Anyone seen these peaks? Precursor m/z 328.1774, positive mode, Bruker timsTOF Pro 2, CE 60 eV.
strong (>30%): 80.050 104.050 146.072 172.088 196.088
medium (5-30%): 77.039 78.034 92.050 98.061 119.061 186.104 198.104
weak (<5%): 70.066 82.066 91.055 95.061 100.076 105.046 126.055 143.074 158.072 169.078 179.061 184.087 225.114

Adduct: [M+H]+
Candidate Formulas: C17H21N5O2 (+1.8 ppm), C13H26FNO7 (+2.4 ppm), C12H27FN3O4P (-6.7 ppm), C13H27ClFN3O3 (-7.3 ppm), C14H31ClNO3P (-8.8 ppm); 30 CHNOPSFCl formulas within 10 ppm
Formula: C17H21N5O2
Fragments: 196.088 C12H10N3+, 172.088 C10H10N3+, 80.050 C5H6N+
Groups: amide, alcohol, tertiary amine, benzene ring, pyrrolidine
Smiles: O=C(CN1CC(O)CC1c1n[nH]c(-c2ccccc2)n1)NC1CC1
